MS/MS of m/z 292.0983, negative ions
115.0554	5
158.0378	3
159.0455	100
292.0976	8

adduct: [M-H]-
formula: C18H15NO3
precursor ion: C18H14NO3-
fragments: 159.0455 C10H7O2-, 115.0554 C9H7-
smiles: Cc1ccc(NC(=O)c2cc(=O)c3ccc(C)cc3o2)cc1
instrument: Bruker timsTOF Pro 2
collision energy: 20/40/60 eV combined
ccs: 176.0
